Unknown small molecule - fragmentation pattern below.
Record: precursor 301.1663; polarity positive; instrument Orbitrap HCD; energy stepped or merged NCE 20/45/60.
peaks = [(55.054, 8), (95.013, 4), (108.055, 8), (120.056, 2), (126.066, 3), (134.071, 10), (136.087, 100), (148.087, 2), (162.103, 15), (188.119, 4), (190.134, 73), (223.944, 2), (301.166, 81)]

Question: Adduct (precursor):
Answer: [M+H]+
Question: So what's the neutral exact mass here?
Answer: 300.1586
Question: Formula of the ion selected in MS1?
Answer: C16H21N4O2+
Question: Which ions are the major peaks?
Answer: 190.134 C11H16N3+; 162.103 C9H12N3+; 136.087 C7H10N3+; 134.071 C7H8N3+; 108.055 C5H6N3+
Question: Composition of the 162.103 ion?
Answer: C9H12N3+
Question: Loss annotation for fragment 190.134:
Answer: C5H5NO2
Question: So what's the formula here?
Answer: C16H20N4O2
Question: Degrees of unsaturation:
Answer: 9
Question: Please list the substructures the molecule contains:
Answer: amide; aniline nitrogen; piperidine; furan; pyrazole
Question: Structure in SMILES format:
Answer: O=C(NC1CCN(c2cc(C3CC3)[nH]n2)CC1)c1ccco1
